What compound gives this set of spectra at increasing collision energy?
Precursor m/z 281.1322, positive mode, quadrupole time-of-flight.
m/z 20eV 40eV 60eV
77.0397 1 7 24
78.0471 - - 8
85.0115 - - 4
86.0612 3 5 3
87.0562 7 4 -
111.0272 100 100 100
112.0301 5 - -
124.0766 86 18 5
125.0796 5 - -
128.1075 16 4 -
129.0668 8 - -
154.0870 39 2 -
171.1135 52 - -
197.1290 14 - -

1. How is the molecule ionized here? [M+H]+
2. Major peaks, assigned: 197.1290 C10H17N2O2+; 171.1135 C8H15N2O2+; 154.0870 C8H12NO2+; 128.1075 C7H14NO+; 124.0766 C7H10NO+; 111.0272 C6H7S+; 77.0397 C6H5+
3. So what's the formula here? C14H20N2O2S
4. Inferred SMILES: CC(NC(=O)N1CCOCC1C1CC1)c1cccs1
